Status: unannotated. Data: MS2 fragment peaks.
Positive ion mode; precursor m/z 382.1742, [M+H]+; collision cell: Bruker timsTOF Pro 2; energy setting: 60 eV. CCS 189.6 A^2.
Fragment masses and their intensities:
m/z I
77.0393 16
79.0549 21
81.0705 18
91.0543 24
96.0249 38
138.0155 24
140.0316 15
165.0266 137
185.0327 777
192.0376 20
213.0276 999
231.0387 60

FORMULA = C19H22F3N3O2
SMILES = CC(C)C1N(C(=O)c2cccn3cc(C(F)(F)F)nc23)CC12CCOCC2
